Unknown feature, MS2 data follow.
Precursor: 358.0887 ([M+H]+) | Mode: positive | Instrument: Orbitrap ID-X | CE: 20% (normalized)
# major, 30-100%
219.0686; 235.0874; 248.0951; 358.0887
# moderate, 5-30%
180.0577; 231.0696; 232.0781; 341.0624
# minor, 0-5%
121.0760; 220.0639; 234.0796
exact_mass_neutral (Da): 357.0815
Precursor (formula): C17H17ClN5S+
Major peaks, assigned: 341.0624 C17H14ClN4S+; 248.0951 C13H15ClN3+; 235.0874 C12H14ClN3+; 231.0696 C11H11N4S+; 219.0686 C12H12ClN2+
Composition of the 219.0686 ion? C12H12ClN2+
What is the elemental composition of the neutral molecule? C17H16ClN5S
Report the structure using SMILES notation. CC(C)c1c(NCc2nc(C#N)cs2)cnn1-c1ccccc1Cl
